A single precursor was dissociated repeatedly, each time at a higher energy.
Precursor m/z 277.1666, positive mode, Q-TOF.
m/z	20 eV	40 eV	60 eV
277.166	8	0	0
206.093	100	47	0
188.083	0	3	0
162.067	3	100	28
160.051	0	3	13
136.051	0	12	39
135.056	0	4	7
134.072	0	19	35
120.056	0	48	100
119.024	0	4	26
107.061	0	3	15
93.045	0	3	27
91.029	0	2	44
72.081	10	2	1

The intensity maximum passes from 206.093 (C10H12N3O2+) at low energy to 120.056 (C6H6N3+) at high energy.
adduct: [M+H]+
fragments: 206.093 C10H12N3O2+, 162.067 C8H8N3O+, 160.051 C8H6N3O+, 136.051 C6H6N3O+, 134.072 C7H8N3+, 120.056 C6H6N3+, 119.024 C6H3N2O+, 107.061 C6H7N2+
formula: C14H20N4O2
name: 3-methyl-N-[2-(morpholin-4-yl)pyridin-3-yl]azetidine-1-carboxamide
smiles: CC1CN(C(=O)Nc2cccnc2N2CCOCC2)C1
